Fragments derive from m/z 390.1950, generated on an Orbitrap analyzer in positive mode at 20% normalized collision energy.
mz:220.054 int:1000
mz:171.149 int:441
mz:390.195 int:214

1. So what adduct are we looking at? [M+H]+
2. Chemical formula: C19H27N5O2S
3. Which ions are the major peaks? 220.054 C10H10N3OS+; 171.149 C9H19N2O+
4. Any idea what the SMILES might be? Cc1nc(-c2ccn(C)n2)sc1CC(=O)N1CCC(N2CCOCC2)CC1
